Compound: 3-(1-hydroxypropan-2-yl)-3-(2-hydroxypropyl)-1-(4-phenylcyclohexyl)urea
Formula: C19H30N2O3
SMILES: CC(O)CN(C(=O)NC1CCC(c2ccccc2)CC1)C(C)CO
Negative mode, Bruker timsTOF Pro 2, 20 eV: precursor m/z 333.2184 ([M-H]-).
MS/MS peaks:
#m/z	Relative
333.219	1.00
132.103	0.81
114.092	0.21
130.087	0.10
CCS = 194.9
